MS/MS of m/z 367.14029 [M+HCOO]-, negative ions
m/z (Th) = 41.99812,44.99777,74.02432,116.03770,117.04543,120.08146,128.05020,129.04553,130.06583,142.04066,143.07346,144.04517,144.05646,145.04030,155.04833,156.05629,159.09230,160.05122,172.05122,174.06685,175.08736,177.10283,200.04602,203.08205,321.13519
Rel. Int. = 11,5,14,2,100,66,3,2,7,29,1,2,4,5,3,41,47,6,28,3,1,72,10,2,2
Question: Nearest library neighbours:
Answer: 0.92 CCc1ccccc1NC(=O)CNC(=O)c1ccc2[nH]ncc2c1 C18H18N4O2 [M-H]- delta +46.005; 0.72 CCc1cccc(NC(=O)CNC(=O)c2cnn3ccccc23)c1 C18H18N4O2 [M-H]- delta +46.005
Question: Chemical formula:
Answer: C18H18N4O2
Question: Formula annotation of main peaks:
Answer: 177.10283 C10H13N2O-, 159.09230 C10H11N2-, 156.05629 C9H6N3-, 120.08146 C8H10N-, 117.04543 C7H5N2-
Question: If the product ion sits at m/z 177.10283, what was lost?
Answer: C9H6N2O3
Question: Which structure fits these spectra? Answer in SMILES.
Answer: Cc1cccc(C)c1NC(=O)CNC(=O)c1ccc2[nH]ncc2c1
Question: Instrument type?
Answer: Orbitrap ID-X
Question: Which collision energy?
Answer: 60% (normalized)
